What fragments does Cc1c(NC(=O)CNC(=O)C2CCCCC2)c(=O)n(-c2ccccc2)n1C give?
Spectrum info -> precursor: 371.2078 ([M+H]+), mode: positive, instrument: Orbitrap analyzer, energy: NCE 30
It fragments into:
BIG PEAKS [30-100%] | 204.113 261.135
MID-SIZE PEAKS [5-30%] | 56.049 214.098 353.197 371.208
SMALL PEAKS [0-5%] | 83.060 83.085 112.112 159.092 187.087 243.124 244.108
